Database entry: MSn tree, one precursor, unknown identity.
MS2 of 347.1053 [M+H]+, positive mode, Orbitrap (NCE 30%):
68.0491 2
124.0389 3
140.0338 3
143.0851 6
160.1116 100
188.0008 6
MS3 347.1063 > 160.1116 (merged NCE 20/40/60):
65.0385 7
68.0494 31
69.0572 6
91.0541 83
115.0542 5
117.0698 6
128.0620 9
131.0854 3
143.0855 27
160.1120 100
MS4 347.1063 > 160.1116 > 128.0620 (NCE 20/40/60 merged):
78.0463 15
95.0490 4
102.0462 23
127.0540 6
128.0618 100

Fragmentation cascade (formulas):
C17H19N2O4S+ -(C6H5NO4S)-> C11H14N+ -(CH6N)-> C10H8+
{"formula": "C17H18N2O4S", "smiles": "O=C(O)c1cncc(S(=O)(=O)N2CCC(Cc3ccccc3)C2)c1"}
